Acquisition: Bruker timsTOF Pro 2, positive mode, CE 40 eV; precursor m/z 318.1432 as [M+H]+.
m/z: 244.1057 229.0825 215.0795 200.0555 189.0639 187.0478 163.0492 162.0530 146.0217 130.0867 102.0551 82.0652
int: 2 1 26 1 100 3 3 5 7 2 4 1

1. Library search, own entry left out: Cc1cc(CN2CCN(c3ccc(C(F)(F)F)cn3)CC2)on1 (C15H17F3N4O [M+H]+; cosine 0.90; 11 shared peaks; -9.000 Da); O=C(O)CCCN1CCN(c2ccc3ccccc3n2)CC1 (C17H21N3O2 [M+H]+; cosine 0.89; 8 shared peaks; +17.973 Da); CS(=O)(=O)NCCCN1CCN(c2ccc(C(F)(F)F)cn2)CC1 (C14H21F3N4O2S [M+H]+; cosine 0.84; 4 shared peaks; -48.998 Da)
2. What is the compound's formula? C14H18F3N3O2
3. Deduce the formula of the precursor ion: C14H19F3N3O2+
4. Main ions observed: 215.0795 C10H10F3N2+, 189.0639 C8H8F3N2+, 146.0217 C6H3F3N+
5. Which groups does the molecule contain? ester, tertiary amine, pyridine, piperazine, trifluoromethyl
6. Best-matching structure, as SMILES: CCOC(=O)CN1CCN(c2ccc(C(F)(F)F)cn2)CC1
7. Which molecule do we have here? ethyl 2-{4-[5-(trifluoromethyl)pyridin-2-yl]piperazin-1-yl}acetate
